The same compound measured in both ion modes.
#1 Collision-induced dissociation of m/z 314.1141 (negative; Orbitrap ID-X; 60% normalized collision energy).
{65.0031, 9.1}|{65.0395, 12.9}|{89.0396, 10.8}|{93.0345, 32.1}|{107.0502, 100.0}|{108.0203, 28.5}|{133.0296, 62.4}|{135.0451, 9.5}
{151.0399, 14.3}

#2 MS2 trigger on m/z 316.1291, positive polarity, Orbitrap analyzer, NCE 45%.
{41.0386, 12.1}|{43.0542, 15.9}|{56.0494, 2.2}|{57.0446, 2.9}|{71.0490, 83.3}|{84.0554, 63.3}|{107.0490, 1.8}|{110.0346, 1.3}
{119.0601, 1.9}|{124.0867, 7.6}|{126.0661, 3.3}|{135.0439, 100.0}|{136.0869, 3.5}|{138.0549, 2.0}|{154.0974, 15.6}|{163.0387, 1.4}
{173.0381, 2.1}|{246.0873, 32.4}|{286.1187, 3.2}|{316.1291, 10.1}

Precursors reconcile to 315.1214 from 314.1141 as [M-H]-, 315.1218 from 316.1291 as [M+H]+.
What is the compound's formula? C16H17N3O4. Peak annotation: from the [M+H]+ precursor, 246.0873 C12H12N3O3+, 135.0439 C8H7O2+, 84.0554 C3H6N3+, 71.0490 C4H7O+, 43.0542 C3H7+. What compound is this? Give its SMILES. O=C(Cc1ccc2c(c1)OCO2)Nc1cnn(C2CCOC2)c1.
